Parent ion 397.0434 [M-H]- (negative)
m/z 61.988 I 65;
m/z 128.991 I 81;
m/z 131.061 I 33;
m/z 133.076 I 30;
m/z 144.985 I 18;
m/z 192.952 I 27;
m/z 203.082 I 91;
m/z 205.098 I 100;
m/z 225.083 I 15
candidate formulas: C17H16ClFN2O4S (+0.9 ppm), C16H18Cl2F2O5 (+1.9 ppm), C15H18ClF2O6P (+2.3 ppm), C15H7FN8O5 (-4.2 ppm); 125 CHNOPSFCl formulas within 5 ppm
formula: C17H16ClFN2O4S
fragments: 205.098 C11H13N2O2-; 203.082 C11H11N2O2-; 133.076 C8H9N2-; 131.061 C8H7N2-; 128.991 C6H3ClF-
groups: amide; methoxy; aniline nitrogen; sulfonamide; benzene ring; aryl fluoride; aryl chloride
smiles: COCC(=O)N1CCc2c(NS(=O)(=O)c3cc(F)ccc3Cl)cccc21
instrument: Orbitrap ID-X
collision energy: NCE 60%
